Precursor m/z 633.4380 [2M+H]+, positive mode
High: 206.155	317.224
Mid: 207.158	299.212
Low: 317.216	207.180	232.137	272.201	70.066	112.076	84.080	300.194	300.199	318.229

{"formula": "C19H28N2O2", "diagnostic_ions": "70.066 = pyrrolinium (proline/pyrrolidine immonium)", "smiles": "NC1CCCC1C(=O)N1CCC(OCCCc2ccccc2)C1", "instrument": "Bruker timsTOF Pro 2", "collision_energy": "60 eV", "ccs": "257.6"}
